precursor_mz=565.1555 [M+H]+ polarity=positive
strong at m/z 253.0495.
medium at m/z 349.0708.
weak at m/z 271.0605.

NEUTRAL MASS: 564.1479
FORMULA: C26H28O14
FRAGMENTS: 349.0708 C20H13O6+; 253.0495 C15H9O4+
NP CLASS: Polyketides > Polycyclic aromatic polyketides > Anthraquinones and anthrones
NAME: Lucidin-3-O-primveroside
SMILES: O=C1c2ccccc2C(=O)c2c1cc(OC1OC(COC3OCC(O)C(O)C3O)C(O)C(O)C1O)c(CO)c2O
MAIN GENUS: Rubia
INSTRUMENT: Orbitrap ID-X
COLLISION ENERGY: NCE 20%
